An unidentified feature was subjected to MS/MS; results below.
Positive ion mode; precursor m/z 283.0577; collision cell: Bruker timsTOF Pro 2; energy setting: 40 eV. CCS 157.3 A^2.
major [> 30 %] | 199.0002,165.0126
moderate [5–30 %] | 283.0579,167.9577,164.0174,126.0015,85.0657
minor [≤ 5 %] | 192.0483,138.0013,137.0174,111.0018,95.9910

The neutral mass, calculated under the [M+H]+ assumption, is 283.0577 - 1.0073 = 282.0504 Da.
54 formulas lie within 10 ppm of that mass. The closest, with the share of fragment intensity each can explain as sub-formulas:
C12H14N2O2S2 +2.7 ppm, 100%
C8H10F3N4O2P +3.8 ppm, 100%
C7H15ClN6S2 +5.7 ppm, 96%
Rather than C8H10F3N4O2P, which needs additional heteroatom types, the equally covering C12H14N2O2S2 is selected (+2.7 ppm, RDBE 7).
Interpretation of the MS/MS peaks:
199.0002 C7H7N2OS2+, loss of C5H8O
167.9577 C6H2NOS2+, loss of C6H13NO
165.0126 C7H5N2OS+, loss of C5H10OS
85.0657 C5H9O+, loss of C7H6N2OS2
Portions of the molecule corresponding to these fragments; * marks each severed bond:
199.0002 *Sc1nc2ccsc2c(=O)n1C
165.0126 *c1nc2ccsc2c(=O)n1C
85.0657 *CC1CCCO1
The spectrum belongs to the C12H14N2O2S2 compound Cn1c(SCC2CCCO2)nc2ccsc2c1=O.
